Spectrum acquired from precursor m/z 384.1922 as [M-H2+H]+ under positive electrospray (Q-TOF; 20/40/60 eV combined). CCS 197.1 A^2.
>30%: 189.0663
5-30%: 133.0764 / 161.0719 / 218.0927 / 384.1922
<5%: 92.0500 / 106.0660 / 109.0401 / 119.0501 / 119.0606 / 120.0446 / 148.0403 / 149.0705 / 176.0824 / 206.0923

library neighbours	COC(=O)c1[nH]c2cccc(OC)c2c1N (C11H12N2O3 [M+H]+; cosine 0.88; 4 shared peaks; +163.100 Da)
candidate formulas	C21H27N3O4 (+1.1 ppm), C15H29F2N3O6 (-4.9 ppm), C19H24FN7O (-5.4 ppm); 62 CHNOPSFCl formulas within 10 ppm
formula	C21H27N3O4
smiles	Cc1ccc(-c2nn(C)cc2C(=O)N2CCC3CC(CC(=O)O)CCC3C2)o1
